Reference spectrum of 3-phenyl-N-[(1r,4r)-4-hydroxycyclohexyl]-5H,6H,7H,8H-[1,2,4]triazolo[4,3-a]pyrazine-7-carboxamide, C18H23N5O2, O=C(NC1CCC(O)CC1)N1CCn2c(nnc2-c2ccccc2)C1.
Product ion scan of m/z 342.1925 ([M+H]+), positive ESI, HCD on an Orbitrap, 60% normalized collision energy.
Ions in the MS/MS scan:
104.049 1000
176.082 860
201.113 538
158.071 386
44.049 385
56.049 291
81.070 288
184.087 219
199.098 113
79.054 92
146.071 88
227.093 62
143.060 47
172.087 43
103.054 41
130.065 37
